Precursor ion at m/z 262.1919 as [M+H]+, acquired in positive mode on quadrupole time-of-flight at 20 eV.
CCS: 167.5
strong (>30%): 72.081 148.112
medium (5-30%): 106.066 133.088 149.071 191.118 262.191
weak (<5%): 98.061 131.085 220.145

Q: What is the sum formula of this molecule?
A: C15H23N3O
Q: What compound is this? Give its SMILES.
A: CC(C)Nc1cccc(CNC(=O)N(C)C2CC2)c1
